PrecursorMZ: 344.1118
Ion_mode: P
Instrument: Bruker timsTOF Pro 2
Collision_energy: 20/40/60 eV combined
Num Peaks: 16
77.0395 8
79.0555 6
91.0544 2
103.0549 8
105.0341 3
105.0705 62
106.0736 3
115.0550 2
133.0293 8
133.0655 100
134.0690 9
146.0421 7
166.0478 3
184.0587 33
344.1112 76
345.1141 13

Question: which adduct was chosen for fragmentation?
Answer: [M+H]+
Question: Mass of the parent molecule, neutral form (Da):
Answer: 343.1031
Question: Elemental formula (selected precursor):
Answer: C16H17F3NO4+
Question: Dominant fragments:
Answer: 184.0587 C6H9F3NO2+, 166.0478 C6H7F3NO+
Question: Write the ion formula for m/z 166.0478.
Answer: C6H7F3NO+
Question: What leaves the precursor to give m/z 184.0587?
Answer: C10H8O2
Question: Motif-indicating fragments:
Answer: 91.0544 = benzyl/tropylium
Question: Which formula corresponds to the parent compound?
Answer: C16H16F3NO4
Question: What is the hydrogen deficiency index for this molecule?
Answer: 8
Question: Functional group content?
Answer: carboxylic acid; amide; benzene ring; pyrrolidine; trifluoromethyl
Question: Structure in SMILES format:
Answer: O=C(C1CCOc2ccccc21)N1CCC(C(=O)O)(C(F)(F)F)C1
